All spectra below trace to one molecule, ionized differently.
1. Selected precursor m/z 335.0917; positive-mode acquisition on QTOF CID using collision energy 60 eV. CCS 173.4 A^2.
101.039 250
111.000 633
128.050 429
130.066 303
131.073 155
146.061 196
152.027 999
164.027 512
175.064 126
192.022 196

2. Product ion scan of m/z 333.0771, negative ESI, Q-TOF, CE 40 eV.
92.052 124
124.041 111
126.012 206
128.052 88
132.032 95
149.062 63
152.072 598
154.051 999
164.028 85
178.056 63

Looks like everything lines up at 334.0844 from 335.0917 as [M+H]+; 334.0844 from 333.0771 as [M-H]- neutral.
Proposed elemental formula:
C15H15ClN4O3
Which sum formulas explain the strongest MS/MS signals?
from the [M+H]+ precursor, 111.000 C6H4Cl+
Candidate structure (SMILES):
Cc1c(C(=O)N2CCCC2C(=O)O)nnn1-c1ccccc1Cl
